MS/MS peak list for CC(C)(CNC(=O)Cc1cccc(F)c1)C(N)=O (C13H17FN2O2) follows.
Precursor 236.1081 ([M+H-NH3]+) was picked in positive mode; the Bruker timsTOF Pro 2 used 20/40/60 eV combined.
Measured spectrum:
large (> 30 %) at m/z 109.046 [C7H6F+]; 72.081 [C4H10N+]; 208.114 [C12H15FNO+].
medium (5–30 %) at m/z 83.029.
small (≤ 5 %) at m/z 236.107 [C13H15FNO2+]; 100.076 [C5H10NO+].
